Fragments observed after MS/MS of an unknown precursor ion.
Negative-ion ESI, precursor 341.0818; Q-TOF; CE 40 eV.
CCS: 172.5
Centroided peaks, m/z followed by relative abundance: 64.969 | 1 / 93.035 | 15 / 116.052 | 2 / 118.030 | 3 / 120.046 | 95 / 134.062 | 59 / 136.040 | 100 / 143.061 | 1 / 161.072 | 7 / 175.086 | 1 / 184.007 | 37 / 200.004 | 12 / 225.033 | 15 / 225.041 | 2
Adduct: [M-H]-
Neutral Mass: 342.0886
Precursor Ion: C14H17N2O6S-
Fragments: 225.033 C9H9N2O3S-; 184.007 C7H6NO3S-; 120.046 C7H6NO-
Formula: C14H18N2O6S
Rdbe: 7
Groups: carboxylic acid; amide; sulfonamide; benzene ring; morpholine
Smiles: CC1(C)CN(S(=O)(=O)c2ccc(C(N)=O)cc2)C(C(=O)O)CO1
